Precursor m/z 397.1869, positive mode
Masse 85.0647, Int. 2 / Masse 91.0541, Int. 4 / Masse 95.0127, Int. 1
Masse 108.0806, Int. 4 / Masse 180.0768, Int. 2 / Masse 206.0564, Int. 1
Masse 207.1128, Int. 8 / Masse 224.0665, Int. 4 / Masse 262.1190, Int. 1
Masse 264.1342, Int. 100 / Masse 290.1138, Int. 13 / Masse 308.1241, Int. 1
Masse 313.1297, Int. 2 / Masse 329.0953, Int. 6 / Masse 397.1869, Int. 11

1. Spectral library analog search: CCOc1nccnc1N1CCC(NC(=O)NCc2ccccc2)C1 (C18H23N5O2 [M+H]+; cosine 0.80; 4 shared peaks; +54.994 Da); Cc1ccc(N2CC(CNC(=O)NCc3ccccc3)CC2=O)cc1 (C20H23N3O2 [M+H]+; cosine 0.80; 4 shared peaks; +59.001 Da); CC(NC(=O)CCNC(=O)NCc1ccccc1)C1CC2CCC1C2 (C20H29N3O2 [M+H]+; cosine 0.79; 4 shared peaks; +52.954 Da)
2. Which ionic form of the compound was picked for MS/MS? [M+H]+
3. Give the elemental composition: C21H24N4O4
4. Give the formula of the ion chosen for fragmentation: C21H25N4O4+
5. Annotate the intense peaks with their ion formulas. 290.1138 C14H16N3O4+, 264.1342 C13H18N3O3+, 108.0806 C7H10N+, 91.0541 C7H7+
6. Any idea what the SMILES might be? Cn1c(=O)c2cc(C(=O)NCc3ccccc3)n(CC3CCCO3)c2n(C)c1=O
7. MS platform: Orbitrap ID-X
8. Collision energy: 30% (normalized)
